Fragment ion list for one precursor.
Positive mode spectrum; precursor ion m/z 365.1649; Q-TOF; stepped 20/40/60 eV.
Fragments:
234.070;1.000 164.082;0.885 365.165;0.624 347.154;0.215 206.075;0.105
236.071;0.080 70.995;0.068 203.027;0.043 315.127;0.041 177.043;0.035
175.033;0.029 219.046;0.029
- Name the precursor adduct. [M+H]+
- For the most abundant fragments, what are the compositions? 347.154 C17H23N4O2S+, 315.127 C16H19N4OS+, 234.070 C11H12N3OS+, 206.075 C10H12N3S+, 203.027 C10H7N2OS+
- From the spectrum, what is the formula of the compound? C17H24N4O3S
- From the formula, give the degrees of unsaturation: 8
- Detected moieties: alcohol; methoxy; tertiary amine; pyrrolidine; thiazole
- SMILES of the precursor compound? COC1CC(CO)N(Cc2csc(-c3c(C)c(C)nn(C)c3=O)n2)C1
